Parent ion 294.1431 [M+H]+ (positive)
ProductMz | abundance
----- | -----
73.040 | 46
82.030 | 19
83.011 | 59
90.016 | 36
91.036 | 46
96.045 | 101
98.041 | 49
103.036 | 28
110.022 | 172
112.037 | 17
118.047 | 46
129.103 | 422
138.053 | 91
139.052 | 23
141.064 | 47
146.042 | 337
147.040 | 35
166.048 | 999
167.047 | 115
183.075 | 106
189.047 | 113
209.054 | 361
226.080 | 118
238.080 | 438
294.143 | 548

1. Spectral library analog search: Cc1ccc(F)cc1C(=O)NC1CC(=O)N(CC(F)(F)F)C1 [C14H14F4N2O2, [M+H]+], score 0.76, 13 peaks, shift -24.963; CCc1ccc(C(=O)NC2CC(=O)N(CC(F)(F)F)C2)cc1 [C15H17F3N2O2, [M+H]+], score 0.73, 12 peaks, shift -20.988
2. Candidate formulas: C9H19F4N3O3 (-1.5 ppm), C8H20N7O3P (-2.4 ppm), C12H18F3N3O2 (+2.4 ppm), C7H19ClF3N7 (+5.3 ppm), C14H25ClFNS (-7.5 ppm); 18 CHNOPSFCl formulas within 10 ppm
3. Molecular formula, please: C12H18F3N3O2
4. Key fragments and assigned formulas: 238.080 C8H11F3N3O2+; 226.080 C7H11F3N3O2+; 209.054 C7H8F3N2O2+; 189.047 C7H7F2N2O2+; 166.048 C6H7F3NO+; 146.042 C6H6F2NO+; 129.103 C6H13N2O+; 110.022 C3H3F3N+
5. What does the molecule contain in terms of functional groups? lactam; urea; trifluoromethyl; prenyl
6. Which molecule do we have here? 3-(3-methylbut-2-en-1-yl)-1-[5-oxo-1-(2,2,2-trifluoroethyl)pyrrolidin-3-yl]urea
7. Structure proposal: CC(C)=CCNC(=O)NC1CC(=O)N(CC(F)(F)F)C1
8. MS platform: Bruker timsTOF Pro 2
9. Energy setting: stepped 20/40/60 eV
10. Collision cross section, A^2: 162.8
